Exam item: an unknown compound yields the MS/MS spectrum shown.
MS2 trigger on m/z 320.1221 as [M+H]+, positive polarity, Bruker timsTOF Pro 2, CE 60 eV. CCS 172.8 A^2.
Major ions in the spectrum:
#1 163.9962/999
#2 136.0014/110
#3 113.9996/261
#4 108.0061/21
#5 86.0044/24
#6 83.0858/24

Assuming [M+H]+, what neutral mass results? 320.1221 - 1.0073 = 319.1148 Da.
Taking C13H16F3N3O3 from the 49 candidates at 10 ppm (+1.4 ppm error, RDBE 6).
Main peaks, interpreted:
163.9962 C5HF3NO2+, loss of C8H16N2O
136.0014 C4HF3NO+, loss of C9H16N2O2
Fragmentation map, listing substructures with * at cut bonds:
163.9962 *C(=O)c1ncoc1C(F)(F)F
136.0014 *c1ncoc1C(F)(F)F
The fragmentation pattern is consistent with O=C(CNC(=O)c1ncoc1C(F)(F)F)NC1CCCCC1, formula C13H16F3N3O3.
